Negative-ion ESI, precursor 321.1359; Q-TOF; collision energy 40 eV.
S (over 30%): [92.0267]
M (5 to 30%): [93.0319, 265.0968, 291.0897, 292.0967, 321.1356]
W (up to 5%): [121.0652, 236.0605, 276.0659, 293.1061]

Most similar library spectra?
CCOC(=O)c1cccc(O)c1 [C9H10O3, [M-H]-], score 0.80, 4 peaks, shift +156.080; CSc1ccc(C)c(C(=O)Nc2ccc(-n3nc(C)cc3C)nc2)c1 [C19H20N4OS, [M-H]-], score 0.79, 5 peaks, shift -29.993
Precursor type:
[M-H]-
Suggest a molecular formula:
C18H18N4O2
Proposed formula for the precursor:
C18H17N4O2-
Which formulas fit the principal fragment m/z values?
292.0967 C16H12N4O2-; 291.0897 C16H11N4O2-; 121.0652 C8H9O-
Compound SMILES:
CCOc1cccc(C(=O)Nc2cccc(-c3ncn(C)n3)c2)c1
